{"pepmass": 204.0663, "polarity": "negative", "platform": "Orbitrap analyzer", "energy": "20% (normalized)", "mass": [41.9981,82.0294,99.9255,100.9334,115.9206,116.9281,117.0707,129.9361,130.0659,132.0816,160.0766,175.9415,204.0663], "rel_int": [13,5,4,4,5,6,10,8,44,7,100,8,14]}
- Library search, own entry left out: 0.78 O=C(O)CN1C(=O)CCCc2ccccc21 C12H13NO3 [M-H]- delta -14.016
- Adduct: [M-H]-
- Candidate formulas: C11H11NO3 (-1.5 ppm), C6H12ClN5O (+2.6 ppm), C5H12N5O2P (+3.5 ppm), C6H11F4NO2 (+4.8 ppm); 5 CHNOPSFCl formulas within 5 ppm
- Formula: C11H11NO3
- Annotated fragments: 160.0766 C10H10NO-; 132.0816 C9H10N-; 130.0659 C9H8N-; 82.0294 C4H4NO-; 41.9981 CNO-
- Which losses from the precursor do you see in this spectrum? CO2 (carbon dioxide) to 160.0766
- SMILES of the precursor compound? O=C(O)CNC(=O)C=Cc1ccccc1
- Annotated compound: Cinnamoylglycine
